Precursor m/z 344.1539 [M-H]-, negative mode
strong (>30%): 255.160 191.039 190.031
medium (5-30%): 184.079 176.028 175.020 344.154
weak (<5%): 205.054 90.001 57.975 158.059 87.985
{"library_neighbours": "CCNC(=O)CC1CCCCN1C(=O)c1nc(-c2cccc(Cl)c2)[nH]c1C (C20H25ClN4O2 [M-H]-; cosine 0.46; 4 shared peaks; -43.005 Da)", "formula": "C17H23N5OS", "smiles": "C1(C)CCCCC1NC(=O)CSc1nnc(-c2ccccc2)n1N", "instrument": "Orbitrap ID-X", "collision_energy": "30% (normalized)"}
